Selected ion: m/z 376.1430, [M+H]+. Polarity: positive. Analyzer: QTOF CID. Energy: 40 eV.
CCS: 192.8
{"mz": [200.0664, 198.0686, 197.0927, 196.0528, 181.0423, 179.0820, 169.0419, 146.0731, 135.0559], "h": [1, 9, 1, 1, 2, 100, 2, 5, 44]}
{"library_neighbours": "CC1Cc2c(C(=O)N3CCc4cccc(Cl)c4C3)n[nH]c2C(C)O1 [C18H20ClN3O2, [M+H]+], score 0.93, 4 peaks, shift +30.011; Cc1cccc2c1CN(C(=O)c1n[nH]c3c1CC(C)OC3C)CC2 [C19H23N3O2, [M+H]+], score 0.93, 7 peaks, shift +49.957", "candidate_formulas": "C19H22ClN3O3 (+2.0 ppm), C11H20F3N5O6 (-2.3 ppm), C9H20ClF2N9O3 (+3.1 ppm), C23H22NO2P (-8.2 ppm); 98 CHNOPSFCl formulas within 10 ppm", "formula": "C19H22ClN3O3", "groups": "amide; methoxy; benzene ring; pyrazole; aryl chloride", "smiles": "COc1cc2c(cc1Cl)CN(C(=O)c1n[nH]c3c1CC(C)OC3C)CC2"}
